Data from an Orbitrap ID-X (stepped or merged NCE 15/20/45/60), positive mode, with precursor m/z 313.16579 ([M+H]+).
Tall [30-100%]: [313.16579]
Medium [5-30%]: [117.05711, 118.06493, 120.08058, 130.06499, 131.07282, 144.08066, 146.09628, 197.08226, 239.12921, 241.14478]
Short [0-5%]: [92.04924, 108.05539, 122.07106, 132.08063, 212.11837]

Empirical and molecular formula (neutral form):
C17H20N4O2
Note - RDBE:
10
Moieties:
ester; aniline nitrogen; pyridine; piperidine; pyrimidine
Structural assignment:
CCOC(=O)c1nccc(N2CCCC(c3ccncc3)C2)n1
